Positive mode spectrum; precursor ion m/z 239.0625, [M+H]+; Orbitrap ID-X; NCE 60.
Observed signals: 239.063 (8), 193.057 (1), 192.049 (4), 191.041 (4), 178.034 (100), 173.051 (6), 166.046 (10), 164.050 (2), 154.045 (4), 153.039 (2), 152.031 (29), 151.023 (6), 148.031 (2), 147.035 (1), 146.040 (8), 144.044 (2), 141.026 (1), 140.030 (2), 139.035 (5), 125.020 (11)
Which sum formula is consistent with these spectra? C11H8F2N2O2
Annotated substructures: carboxylic acid; benzene ring; pyrazole; aryl fluoride
Predicted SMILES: Cc1cc(C(=O)O)nn1-c1ccc(F)cc1F
Proper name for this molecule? 1-(2,4-difluorophenyl)-5-methyl-1H-pyrazole-3-carboxylic acid
